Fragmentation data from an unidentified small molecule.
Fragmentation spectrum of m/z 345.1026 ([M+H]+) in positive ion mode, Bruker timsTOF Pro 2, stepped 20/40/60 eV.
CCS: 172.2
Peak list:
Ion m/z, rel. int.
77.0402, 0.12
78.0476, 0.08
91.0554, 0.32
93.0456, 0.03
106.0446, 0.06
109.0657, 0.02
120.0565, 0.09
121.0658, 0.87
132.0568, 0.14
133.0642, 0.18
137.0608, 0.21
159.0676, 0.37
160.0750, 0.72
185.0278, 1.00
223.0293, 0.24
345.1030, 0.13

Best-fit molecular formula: C16H16N4O3S. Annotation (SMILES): S(=O)(=O)(Nc1cccnc1-n1cccn1)c1ccc(OC)cc1C.
